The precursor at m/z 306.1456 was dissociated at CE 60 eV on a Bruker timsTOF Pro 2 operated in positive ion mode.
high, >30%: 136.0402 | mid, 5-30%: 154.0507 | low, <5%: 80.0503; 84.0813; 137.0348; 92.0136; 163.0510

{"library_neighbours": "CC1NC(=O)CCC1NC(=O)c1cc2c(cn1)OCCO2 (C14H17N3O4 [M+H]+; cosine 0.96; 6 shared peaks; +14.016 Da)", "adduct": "[M+H]+", "neutral_mass": "305.1376", "candidate_formulas": "C15H25ClFNS (+1.0 ppm), C7H21ClFN7O3 (+1.6 ppm), C15H19N3O4 (+2.5 ppm), C13H24NO5P (-2.9 ppm), C16H20FN3S (+7.0 ppm); 26 CHNOPSFCl formulas within 10 ppm", "formula": "C15H19N3O4", "fragments": "136.0402 C7H6NO2+, 80.0503 C5H6N+", "groups": "amide; lactam; pyridine", "smiles": "CC1(C)NC(=O)CCC1NC(=O)c1cc2c(cn1)OCCO2", "name": "N-(2,2-dimethyl-6-oxopiperidin-3-yl)-2H,3H-[1,4]dioxino[2,3-c]pyridine-7-carboxamide"}
